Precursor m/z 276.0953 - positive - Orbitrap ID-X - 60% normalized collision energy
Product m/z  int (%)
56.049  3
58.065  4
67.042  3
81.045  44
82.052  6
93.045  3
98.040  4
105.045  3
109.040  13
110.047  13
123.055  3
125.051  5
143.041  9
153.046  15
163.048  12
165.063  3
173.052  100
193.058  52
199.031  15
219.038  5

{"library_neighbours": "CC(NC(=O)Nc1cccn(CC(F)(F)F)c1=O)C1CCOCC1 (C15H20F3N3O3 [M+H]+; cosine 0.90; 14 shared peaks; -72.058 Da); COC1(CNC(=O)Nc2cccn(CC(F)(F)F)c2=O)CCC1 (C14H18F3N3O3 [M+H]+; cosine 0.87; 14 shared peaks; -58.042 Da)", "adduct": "[M+H]+", "formula": "C11H12F3N3O2", "smiles": "O=C(Nc1cccn(CC(F)(F)F)c1=O)NC1CC1"}
